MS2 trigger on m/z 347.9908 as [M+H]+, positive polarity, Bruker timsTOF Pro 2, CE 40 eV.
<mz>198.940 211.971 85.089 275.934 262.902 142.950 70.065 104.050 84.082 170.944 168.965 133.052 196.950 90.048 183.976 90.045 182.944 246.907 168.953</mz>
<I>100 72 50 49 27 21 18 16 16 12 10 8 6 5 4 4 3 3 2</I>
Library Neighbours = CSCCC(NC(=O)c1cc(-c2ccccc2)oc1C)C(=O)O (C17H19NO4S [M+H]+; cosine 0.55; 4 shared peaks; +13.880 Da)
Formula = C12H14BrNO4S
Fragments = 275.934 C8H7BrNO3S+, 262.902 C7H4BrO4S+, 198.940 C7H4BrO2+, 85.089 C5H11N+, 70.065 C4H8N+
Groups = carboxylic acid, sulfonamide, benzene ring, aryl bromide
Smiles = c1(S(=O)(=O)N(C)CC(=C)C)cc(Br)ccc1C(=O)O
